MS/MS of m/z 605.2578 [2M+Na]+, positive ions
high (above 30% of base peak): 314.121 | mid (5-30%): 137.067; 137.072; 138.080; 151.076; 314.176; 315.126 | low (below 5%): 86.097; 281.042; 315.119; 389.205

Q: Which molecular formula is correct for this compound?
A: C13H17N5O3
Q: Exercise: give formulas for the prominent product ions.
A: 137.072 C7H9N2O+
Q: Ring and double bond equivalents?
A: 8
Q: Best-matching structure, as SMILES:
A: Cc1nn(C)c(C)c1C(=O)N1CCOCC1c1ncon1
Q: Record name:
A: 3-(1,2,4-oxadiazol-3-yl)-4-(1,3,5-trimethyl-1H-pyrazole-4-carbonyl)morpholine
Q: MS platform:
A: Bruker timsTOF Pro 2
Q: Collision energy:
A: 40 eV
Q: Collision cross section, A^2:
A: 235.5
